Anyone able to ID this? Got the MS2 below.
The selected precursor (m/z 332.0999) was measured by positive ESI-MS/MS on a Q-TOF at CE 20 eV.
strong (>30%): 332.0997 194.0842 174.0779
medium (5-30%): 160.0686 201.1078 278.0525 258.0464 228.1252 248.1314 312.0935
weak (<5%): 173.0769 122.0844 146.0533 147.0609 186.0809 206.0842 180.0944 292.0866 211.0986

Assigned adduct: [M+H]+. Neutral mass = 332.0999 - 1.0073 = 331.0926 Da.
Elemental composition C12H15F2N5O2S (+3.5 ppm, RDBE 7), picked from 66 formulas within 10 ppm.
Fragment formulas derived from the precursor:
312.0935 C12H15FN5O2S+, loss of hydrogen fluoride (FH)
278.0525 C8H10F2N5O2S+, loss of C4H6
258.0464 C8H9FN5O2S+, loss of C4H7F
146.0533 C5H6F2N3+, loss of C7H10N2O2S
Which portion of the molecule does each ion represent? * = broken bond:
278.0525 *n1cc(S(=O)(=O)Nc2cn(C)nc2C(F)F)cn1
146.0533 *Nc1cn(C)nc1C(F)F
Identified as 1-cyclobutyl-N-[3-(difluoromethyl)-1-methyl-1H-pyrazol-4-yl]-1H-pyrazole-4-sulfonamide (C12H15F2N5O2S); SMILES: Cn1cc(NS(=O)(=O)c2cnn(C3CCC3)c2)c(C(F)F)n1
